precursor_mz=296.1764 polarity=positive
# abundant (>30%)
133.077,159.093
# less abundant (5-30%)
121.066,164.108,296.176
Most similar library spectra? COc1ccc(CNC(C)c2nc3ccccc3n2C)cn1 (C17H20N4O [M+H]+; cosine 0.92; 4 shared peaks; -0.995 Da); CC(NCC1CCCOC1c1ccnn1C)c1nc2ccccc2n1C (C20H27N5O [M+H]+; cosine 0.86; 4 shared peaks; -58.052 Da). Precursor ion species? [M+H]+. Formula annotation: C18H21N3O. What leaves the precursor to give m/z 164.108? C8H8N2. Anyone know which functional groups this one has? alcohol; secondary amine; benzene ring; imidazole. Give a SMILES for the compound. CC(NCc1cccc(CO)c1)c1nc2ccccc2n1C. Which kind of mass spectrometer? Bruker timsTOF Pro 2. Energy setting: 20 eV. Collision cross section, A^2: 161.3.
